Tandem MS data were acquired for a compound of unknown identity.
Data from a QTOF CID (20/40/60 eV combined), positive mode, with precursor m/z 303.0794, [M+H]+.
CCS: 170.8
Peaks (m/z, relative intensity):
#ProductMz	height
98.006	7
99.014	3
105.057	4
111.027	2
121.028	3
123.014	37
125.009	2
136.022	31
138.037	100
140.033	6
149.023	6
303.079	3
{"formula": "C15H14N2O3S", "smiles": "c1(C(=O)NC(c2nccs2)C2CC2)cccc(C(=O)O)c1"}
